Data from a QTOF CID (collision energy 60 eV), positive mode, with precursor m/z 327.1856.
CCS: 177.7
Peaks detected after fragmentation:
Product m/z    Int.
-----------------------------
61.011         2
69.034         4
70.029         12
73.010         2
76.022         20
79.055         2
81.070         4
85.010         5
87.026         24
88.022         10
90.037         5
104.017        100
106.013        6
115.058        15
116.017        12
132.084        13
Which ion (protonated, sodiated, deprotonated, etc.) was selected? [M+H]+. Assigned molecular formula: C15H26N4O2S. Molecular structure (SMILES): CC(C)c1noc(CCCNC(=O)N2CCSCCC2C)n1.
